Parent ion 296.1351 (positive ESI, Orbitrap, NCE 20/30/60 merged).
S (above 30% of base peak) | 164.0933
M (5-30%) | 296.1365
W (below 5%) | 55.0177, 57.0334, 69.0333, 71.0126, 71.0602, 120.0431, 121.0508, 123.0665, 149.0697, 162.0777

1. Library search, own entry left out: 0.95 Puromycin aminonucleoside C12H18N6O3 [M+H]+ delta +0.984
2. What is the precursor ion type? [M+H]+
3. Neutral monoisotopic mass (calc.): 295.1281
4. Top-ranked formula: C12H17N5O4
5. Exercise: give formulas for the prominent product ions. 164.0933 C7H10N5+
6. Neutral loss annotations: C5H8O4 (an anhydropentose) to 164.0933
7. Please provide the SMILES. CN(C)c1ncnc2c1ncn2C1OC(CO)C(O)C1O
8. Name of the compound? N6,N6-Dimethyladenosine
